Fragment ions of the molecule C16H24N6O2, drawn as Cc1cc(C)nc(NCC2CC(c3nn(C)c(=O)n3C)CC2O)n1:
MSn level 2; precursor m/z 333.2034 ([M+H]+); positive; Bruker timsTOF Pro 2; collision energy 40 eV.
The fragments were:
<pre>
- mz:77.039 relInt:6 ann:C6H5+
- mz:79.054 relInt:14 ann:C6H7+
- mz:94.066 relInt:12 ann:C6H8N+
- mz:106.066 relInt:2
- mz:107.061 relInt:9 ann:C6H7N2+
- mz:108.081 relInt:4
- mz:114.067 relInt:18 ann:C4H8N3O+
- mz:124.087 relInt:20 ann:C6H10N3+
- mz:126.067 relInt:16 ann:C5H8N3O+
- mz:135.092 relInt:19 ann:C8H11N2+
- mz:136.088 relInt:100 ann:C7H10N3+
- mz:164.083 relInt:12 ann:C8H10N3O+
- mz:176.119 relInt:4 ann:C10H14N3+
- mz:177.090 relInt:7
- mz:192.114 relInt:95 ann:C10H14N3O+
- mz:202.135 relInt:2 ann:C12H16N3+
</pre>
